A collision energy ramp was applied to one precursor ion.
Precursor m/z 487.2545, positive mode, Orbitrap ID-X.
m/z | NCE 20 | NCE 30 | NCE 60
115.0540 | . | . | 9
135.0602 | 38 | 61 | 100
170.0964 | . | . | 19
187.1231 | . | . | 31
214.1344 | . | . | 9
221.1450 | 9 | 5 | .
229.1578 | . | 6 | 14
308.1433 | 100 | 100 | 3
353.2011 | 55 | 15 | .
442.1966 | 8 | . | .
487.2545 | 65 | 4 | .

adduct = [M+H]+
formula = C26H35FN4O2S
smiles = CN(C)C1CN(C2CCc3cccc(F)c32)CC1c1ccc(N2CCN(S(C)(=O)=O)CC2)cc1
